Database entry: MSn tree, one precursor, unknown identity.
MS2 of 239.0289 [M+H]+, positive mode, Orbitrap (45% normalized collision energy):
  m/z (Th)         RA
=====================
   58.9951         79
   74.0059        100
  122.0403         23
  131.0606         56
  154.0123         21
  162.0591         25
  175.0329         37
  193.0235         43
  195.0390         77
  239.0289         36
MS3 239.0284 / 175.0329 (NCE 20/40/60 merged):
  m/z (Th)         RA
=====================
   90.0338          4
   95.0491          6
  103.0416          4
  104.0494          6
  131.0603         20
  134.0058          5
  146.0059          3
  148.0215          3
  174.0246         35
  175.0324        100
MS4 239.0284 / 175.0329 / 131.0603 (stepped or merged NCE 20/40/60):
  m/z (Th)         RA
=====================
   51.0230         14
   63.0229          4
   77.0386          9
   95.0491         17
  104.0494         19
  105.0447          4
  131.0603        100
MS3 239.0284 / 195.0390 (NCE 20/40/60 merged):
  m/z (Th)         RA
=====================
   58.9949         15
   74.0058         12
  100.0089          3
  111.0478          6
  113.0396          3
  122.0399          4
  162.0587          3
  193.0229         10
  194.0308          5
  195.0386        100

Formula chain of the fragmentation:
C10H8FN2O2S+, minus CHFO2 gives C9H7N2S+, minus CS gives C8H7N2+
C10H8FN2O2S+, minus CO2 gives C9H8FN2S+
Question: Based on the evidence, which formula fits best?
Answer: C10H7FN2O2S
Question: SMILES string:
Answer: O=C(O)c1ccc(Nc2nccs2)cc1F
